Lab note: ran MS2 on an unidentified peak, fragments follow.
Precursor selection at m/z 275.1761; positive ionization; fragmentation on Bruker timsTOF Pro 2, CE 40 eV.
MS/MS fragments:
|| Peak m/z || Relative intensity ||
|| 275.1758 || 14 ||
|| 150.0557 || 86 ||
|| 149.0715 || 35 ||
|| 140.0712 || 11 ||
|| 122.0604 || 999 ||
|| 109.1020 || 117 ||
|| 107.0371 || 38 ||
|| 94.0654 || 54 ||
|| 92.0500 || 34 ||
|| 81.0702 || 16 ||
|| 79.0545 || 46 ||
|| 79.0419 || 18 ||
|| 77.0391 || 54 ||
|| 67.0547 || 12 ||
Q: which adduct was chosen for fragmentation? [M+H]+
Empirical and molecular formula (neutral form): C16H22N2O2
Compound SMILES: COc1cccc(CC(=O)NCC2CC3CCC2C3)n1
